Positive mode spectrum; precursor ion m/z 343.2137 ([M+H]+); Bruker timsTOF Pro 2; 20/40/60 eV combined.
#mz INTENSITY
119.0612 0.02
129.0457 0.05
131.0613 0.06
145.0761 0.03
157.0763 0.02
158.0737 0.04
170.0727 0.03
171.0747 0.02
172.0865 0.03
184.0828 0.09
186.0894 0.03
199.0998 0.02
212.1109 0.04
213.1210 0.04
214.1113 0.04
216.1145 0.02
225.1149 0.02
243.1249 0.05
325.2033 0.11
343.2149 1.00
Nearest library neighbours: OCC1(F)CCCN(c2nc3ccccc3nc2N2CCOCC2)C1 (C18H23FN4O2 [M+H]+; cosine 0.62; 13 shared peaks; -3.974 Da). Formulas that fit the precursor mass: C19H26N4O2 (+2.5 ppm), C13H28F2N4O4 (-4.2 ppm), C11H31ClN8S (-4.9 ppm); 33 CHNOPSFCl formulas within 10 ppm. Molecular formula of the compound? C19H26N4O2. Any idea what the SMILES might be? C1CCC(C(C)O)CN1c1nc2ccccc2nc1N1CCOCC1.
